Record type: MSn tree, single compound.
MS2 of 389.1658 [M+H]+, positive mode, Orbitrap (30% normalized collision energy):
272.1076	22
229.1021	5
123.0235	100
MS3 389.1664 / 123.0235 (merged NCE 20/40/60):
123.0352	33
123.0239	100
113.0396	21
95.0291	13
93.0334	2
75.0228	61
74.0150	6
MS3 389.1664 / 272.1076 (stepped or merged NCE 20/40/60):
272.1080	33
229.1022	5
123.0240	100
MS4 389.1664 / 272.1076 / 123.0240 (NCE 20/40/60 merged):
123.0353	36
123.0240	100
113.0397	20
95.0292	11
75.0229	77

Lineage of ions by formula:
C24H22FN2O2+, minus C17H18N2O gives C7H4FO+
C24H22FN2O2+, minus C8H7N gives C16H15FNO2+, minus C9H11NO gives C7H4FO+
Q: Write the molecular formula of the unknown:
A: C24H21FN2O2
Q: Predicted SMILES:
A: COc1ccc(C(CNC(=O)c2ccccc2F)c2c[nH]c3ccccc23)cc1
